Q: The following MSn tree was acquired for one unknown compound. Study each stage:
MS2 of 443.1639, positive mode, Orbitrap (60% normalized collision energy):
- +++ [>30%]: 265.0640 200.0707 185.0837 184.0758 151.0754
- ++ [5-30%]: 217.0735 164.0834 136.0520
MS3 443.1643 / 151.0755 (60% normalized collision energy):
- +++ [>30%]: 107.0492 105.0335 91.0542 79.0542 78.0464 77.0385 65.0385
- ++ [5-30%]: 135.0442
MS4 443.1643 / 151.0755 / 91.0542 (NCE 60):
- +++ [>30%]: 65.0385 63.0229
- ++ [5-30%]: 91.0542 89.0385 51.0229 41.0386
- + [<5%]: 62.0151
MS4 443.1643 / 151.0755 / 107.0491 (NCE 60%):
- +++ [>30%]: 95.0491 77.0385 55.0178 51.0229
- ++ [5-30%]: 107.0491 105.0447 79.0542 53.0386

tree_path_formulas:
C23H27N2O5S+, minus C14H16N2O3S gives C9H11O2+, minus C2H4O2 gives C7H7+
C23H27N2O5S+, minus C14H16N2O3S gives C9H11O2+, minus C2H4O gives C7H7O+
Which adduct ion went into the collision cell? [M+H]+
Determine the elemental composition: C23H26N2O5S
SMILES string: COc1ccc(CC(C)NS(=O)(=O)c2cc3c4c(c2)c(C)cc(=O)n4CC3)cc1OC
